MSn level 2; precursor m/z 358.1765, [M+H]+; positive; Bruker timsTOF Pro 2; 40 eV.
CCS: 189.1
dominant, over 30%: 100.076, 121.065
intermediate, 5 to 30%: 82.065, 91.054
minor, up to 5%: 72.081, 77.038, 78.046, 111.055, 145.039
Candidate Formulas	C19H23N3O4 (+1.0 ppm), C16H27ClF3NO2 (+2.7 ppm), C15H27F3NO3P (+3.2 ppm); 55 CHNOPSFCl formulas within 10 ppm
Formula	C19H23N3O4
Fragments	121.065 C8H9O+, 111.055 C5H7N2O+, 100.076 C5H10NO+, 91.054 C7H7+, 82.065 C5H8N+, 77.038 C6H5+
Smiles	COc1cccc(CC(=O)N2CCOC(C)C2c2nc(C3CC3)no2)c1
